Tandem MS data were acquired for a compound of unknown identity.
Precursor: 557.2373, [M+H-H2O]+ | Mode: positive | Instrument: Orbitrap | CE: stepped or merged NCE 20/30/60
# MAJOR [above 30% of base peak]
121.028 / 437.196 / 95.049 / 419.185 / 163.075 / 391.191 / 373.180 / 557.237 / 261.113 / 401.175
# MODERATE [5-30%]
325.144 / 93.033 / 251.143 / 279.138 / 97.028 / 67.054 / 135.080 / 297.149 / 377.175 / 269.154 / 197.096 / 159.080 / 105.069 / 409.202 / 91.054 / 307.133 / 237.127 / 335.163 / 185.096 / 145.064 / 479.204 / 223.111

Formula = C30H38O11
Groups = ester; ketone; alcohol; furan; steroid-type tetracycle
Smiles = CC(=O)OC1CC(O)C23COC(O)C1(C)C2CC(O)C1(C)C2C(=O)CC(c4ccoc4)C2(C)C(OC(C)=O)C(=O)C13
Name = Isochuanliansu
